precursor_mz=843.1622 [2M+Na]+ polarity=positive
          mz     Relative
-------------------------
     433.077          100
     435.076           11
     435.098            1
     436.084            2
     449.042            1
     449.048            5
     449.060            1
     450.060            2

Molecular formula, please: C20H18N4O2S2. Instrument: Bruker timsTOF Pro 2. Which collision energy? 20 eV. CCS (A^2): 278.6.
